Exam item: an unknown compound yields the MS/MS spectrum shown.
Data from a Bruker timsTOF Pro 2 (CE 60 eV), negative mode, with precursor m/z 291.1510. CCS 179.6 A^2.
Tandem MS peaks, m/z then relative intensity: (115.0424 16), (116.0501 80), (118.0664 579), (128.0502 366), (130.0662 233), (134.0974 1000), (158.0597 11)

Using [M-H]-, the arithmetic 291.1510 + 1.0073 gives 292.1583 Da for M.
formula_candidates=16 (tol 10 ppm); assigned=C19H20N2O; error=+2.4 ppm; rdbe=11
Fragment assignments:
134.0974 C9H12N-, loss of C10H7NO
130.0662 C9H8N-, loss of C10H11NO
128.0502 C9H6N-, loss of C10H13NO
118.0664 C8H8N-, loss of C11H11NO
116.0501 C8H6N-, loss of C11H13NO
Fragment-to-structure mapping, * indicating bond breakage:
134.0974 *Nc1ccc(C(C)C)cc1
130.0662 *Cc1c[nH]c2ccccc12
128.0502 *Cc1c[nH]c2ccccc12
118.0664 *c1c[nH]c2ccccc12
The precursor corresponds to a C19H20N2O species with structure CC(C)c1ccc(NC(=O)Cc2c[nH]c3ccccc23)cc1.
